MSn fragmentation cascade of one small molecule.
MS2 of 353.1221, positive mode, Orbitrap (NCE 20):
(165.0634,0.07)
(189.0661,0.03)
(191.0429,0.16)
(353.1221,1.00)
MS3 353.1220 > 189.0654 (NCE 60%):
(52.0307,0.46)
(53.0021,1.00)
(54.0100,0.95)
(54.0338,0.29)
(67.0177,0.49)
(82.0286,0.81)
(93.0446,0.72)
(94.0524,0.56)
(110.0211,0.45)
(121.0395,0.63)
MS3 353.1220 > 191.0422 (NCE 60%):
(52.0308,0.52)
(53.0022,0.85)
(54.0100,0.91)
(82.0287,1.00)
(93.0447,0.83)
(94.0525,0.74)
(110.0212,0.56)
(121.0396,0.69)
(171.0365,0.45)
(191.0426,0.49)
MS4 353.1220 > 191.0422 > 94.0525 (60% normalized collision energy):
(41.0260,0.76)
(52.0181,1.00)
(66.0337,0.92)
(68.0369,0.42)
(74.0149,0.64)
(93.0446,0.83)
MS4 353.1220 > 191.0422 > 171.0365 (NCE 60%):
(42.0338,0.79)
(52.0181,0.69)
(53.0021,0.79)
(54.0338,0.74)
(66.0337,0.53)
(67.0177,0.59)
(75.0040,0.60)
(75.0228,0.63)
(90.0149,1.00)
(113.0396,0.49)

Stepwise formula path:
C16H16F3N4O2+ -(C6H7F3N2)-> C10H9N2O2+
C16H16F3N4O2+ -(C9H10N2O)-> C7H6F3N2O+ -(C2F3O)-> C5H6N2+
C16H16F3N4O2+ -(C9H10N2O)-> C7H6F3N2O+ -(FH)-> C7H5F2N2O+
Adduct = [M+H]+
Formula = C16H15F3N4O2
Smiles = Cc1nn(CC(F)(F)F)cc1C(=O)Nc1ccc2c(c1)C(=O)NCC2
